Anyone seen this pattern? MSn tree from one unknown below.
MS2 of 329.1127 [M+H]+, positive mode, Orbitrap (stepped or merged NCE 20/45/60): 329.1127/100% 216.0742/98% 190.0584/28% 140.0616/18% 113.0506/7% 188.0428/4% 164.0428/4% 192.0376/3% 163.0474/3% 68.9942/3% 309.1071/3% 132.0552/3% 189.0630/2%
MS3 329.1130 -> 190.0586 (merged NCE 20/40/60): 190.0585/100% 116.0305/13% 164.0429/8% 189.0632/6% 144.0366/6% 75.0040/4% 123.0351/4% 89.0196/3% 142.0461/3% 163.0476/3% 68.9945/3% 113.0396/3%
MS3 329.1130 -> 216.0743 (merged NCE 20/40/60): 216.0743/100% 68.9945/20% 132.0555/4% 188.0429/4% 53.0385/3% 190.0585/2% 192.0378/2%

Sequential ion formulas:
C13H13F4N6+ -(C6H6FN3)-> C7H7F3N3+
C13H13F4N6+ -(C4H4FN3)-> C9H9F3N3+
Formula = C13H12F4N6
Smiles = FC(F)(F)c1ccc(N2CCN(c3ncncc3F)CC2)nn1
Name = 3-[4-(5-Fluoropyrimidin-4-yl)piperazin-1-yl]-6-(trifluoromethyl)pyridazine
